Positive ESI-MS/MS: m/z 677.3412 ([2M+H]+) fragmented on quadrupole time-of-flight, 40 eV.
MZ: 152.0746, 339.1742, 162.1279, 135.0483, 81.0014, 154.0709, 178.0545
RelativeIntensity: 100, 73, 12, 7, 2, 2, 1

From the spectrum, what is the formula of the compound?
C17H26N2O3S
Ion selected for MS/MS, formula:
C34H53N4O6S2+
Give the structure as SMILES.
CC(CCS(C)(=O)=O)NC(=O)NCC1(C)Cc2ccccc2C1
